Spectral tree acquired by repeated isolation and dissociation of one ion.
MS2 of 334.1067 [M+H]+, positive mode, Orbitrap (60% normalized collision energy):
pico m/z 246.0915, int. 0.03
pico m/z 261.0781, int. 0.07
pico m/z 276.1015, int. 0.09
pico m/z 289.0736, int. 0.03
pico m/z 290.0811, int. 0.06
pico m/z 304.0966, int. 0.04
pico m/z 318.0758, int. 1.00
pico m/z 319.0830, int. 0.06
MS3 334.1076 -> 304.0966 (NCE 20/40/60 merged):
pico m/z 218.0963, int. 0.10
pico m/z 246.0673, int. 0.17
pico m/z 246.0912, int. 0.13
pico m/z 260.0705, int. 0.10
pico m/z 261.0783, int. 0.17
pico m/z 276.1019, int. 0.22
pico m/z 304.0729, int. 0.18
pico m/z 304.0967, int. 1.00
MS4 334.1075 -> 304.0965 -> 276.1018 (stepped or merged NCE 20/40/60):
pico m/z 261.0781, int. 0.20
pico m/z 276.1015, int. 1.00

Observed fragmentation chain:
C20H16NO4+ -(CH2O)-> C19H14NO3+ -(CO)-> C18H14NO2+
1. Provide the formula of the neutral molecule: C20H15NO4
2. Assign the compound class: Benzophenanthridine alkaloids
3. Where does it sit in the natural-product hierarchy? Alkaloids; Tyrosine alkaloids; Isoquinoline alkaloids
4. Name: Dihydrosanguinarine
5. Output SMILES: CN1Cc2c(ccc3c2OCO3)-c2ccc3cc4c(cc3c21)OCO4
6. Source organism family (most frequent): Papaveraceae
